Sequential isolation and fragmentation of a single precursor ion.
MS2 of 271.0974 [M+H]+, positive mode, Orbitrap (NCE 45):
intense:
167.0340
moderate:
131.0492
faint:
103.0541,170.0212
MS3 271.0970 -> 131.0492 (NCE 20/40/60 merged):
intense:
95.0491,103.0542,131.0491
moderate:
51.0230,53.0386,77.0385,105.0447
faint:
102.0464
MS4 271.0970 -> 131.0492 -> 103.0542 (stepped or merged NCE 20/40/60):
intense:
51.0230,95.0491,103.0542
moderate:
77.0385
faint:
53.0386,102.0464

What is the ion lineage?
C16H15O4+ -(C7H8O3)-> C9H7O+ -(CO)-> C8H7+
{"formula": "C16H14O4", "smiles": "COc1cc(O)cc2c1C(=O)CC(c1ccccc1)O2", "name": "Alpinetin", "reported_from": "Boesenbergia rotunda, Alpinia mutica and 13 more"}
